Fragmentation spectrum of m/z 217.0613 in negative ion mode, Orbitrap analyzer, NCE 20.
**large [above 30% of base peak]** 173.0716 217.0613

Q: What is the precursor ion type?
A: [M-H]-
Q: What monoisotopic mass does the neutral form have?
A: 218.0691
Q: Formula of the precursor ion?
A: C11H9N2O3-
Q: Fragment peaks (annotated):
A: 173.0716 C10H9N2O-
Q: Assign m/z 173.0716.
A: C10H9N2O-
Q: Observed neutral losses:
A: CO2 (carbon dioxide) to 173.0716
Q: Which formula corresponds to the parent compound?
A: C11H10N2O3
Q: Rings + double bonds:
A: 8
Q: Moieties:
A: carboxylic acid, lactam, benzene ring
Q: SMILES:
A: CC1=NN(c2ccc(C(=O)O)cc2)C(=O)C1
